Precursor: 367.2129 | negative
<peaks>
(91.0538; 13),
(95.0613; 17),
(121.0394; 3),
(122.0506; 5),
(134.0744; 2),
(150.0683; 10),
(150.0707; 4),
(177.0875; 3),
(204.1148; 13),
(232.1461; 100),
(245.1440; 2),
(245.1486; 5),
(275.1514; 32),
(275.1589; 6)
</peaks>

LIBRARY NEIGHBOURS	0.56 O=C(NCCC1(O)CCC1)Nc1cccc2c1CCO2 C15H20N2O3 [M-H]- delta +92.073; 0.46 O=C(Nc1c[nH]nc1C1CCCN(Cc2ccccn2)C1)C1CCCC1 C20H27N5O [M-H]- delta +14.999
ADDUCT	[M-H]-
FORMULA	C21H28N4O2
RDBE	10
SMILES	CCc1[nH]ncc1C(=O)N1CC(C)C(CCNC(=O)Cc2ccccc2)C1
INSTRUMENT	Bruker timsTOF Pro 2
COLLISION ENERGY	60 eV
CCS	189.5
